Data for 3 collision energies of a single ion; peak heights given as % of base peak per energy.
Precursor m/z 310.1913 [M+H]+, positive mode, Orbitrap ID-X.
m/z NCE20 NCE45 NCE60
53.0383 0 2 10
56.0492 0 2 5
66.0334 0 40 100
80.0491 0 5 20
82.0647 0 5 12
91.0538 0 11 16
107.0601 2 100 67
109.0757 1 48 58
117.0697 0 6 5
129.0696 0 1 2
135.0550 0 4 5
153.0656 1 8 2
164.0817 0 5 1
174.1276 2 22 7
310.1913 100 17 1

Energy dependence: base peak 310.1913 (C19H24N3O+) at low CE -> 66.0334 (C4H4N+) at high CE.
{"formula": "C19H23N3O", "smiles": "Cc1ncnc(C(=O)N2CCC(Cc3ccccc3)CC2)c1C"}
